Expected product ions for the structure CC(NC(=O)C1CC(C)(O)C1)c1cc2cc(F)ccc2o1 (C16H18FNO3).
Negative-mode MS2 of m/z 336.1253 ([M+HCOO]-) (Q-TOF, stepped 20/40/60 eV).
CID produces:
115.016 7
125.040 22
135.027 13
137.037 4
137.042 29
164.069 7
166.086 5
178.065 33
178.069 6
232.077 9
290.120 100
